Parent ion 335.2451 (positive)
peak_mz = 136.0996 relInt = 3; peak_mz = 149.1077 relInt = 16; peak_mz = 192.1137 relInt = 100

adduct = [M+H]+
neutral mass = 334.2369
candidate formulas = C18H30N4O2 (+2.8 ppm), C17H34O6 (+6.8 ppm), C11H27FN10O (+7.4 ppm); 12 CHNOPSFCl formulas within 10 ppm
formula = C18H30N4O2
fragments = 192.1137 C10H14N3O+; 149.1077 C9H13N2+
groups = urea, piperidine, imidazole
smiles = CCOCC1CCCN(C(=O)NCCc2cn3c(n2)CCCC3)C1
instrument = Bruker timsTOF Pro 2
collision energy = 40 eV
ccs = 185.8
